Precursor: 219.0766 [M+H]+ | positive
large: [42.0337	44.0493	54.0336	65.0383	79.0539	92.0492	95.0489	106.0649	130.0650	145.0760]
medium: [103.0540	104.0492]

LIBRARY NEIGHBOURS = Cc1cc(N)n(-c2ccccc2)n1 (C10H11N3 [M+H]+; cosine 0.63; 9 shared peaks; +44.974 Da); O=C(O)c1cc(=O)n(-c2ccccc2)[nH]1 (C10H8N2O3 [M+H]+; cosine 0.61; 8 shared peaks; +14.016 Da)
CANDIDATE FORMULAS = C11H10N2O3 (+0.8 ppm), C6H13F3N2OS (-3.4 ppm), C8H14ClF3O (+3.7 ppm), C8H11FN2O4 (-4.4 ppm), C7H14F3O2P (+4.5 ppm); 7 CHNOPSFCl formulas within 5 ppm
FORMULA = C11H10N2O3
GROUPS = carboxylic acid, lactam, benzene ring
SMILES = CC1=NN(c2ccc(C(=O)O)cc2)C(=O)C1
INSTRUMENT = Orbitrap ID-X
COLLISION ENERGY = NCE 60
